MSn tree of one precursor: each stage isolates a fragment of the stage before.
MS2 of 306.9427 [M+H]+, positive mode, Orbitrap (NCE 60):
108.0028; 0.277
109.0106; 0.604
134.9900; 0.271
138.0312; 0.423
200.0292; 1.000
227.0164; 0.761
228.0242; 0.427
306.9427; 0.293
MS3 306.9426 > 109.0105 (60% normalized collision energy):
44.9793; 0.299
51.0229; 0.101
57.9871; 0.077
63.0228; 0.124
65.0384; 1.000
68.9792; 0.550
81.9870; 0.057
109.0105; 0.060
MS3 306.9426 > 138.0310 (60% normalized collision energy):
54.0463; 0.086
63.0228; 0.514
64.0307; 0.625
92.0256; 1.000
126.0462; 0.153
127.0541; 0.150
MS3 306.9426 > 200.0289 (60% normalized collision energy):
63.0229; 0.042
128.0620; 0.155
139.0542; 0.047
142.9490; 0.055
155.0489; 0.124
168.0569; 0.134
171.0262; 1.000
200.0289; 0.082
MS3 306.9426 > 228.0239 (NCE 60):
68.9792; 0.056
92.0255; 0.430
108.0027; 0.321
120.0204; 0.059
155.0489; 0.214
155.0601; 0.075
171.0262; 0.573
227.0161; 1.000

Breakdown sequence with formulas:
C13H8BrO2S+ -(CBrO)-> C12H8OS+
C13H8BrO2S+ -(Br)-> C13H8O2S+
Which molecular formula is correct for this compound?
C13H7BrO2S
What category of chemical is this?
Organoheterocyclic compounds > Benzopyrans > 1-benzopyrans
Elucidated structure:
O=c1cc(-c2cccs2)oc2ccc(Br)cc12
